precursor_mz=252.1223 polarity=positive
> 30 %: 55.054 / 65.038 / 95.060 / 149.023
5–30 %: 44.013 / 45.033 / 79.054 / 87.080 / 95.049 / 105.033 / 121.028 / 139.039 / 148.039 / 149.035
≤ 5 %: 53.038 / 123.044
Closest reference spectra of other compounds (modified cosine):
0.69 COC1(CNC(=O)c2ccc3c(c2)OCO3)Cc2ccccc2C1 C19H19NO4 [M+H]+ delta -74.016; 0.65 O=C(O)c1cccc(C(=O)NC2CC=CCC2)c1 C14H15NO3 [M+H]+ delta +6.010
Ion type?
[M+H]+
Which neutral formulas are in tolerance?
C8H18ClN5O2 (+0.5 ppm), C7H18N5O3P (+1.2 ppm), C11H19F2NOS (-2.1 ppm), C14H18FNS (+2.5 ppm), C13H17NO4 (-2.9 ppm)
Assigned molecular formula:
C13H17NO4
Precursor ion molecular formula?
C13H18NO4+
Instrument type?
Orbitrap ID-X
Collision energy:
60% (normalized)
